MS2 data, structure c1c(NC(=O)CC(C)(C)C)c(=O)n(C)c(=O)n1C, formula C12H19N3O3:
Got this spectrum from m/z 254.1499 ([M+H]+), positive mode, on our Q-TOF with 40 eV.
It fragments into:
88.040=0.03 99.055=0.02 [C4H7N2O+] 99.081=0.04 [C6H11O+] 112.088=0.03 [C5H10N3+] 123.056=0.15 [C6H7N2O+] 141.054=0.16 156.078=1.00 [C6H10N3O2+] 180.077=0.26 [C8H10N3O2+]
CCS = 159.7
